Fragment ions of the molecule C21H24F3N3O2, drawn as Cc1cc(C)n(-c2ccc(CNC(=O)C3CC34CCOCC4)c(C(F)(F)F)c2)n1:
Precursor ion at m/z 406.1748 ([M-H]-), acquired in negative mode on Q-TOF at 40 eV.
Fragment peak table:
mass: 68.9965, 196.0889, 199.0675, 228.0955, 236.0816, 239.0804, 256.0898, 288.1503, 288.1584, 316.1454, 346.1581, 366.1650
Rel. Int.: 14, 3, 4, 85, 14, 100, 3, 23, 7, 54, 4, 3
label: CF3-, -, C12H8FN2-, -, -, C12H10F3N2-, -, C19H18N3-, -, -, C21H20N3O2-, C21H21FN3O2-
Ion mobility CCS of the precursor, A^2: 204.3
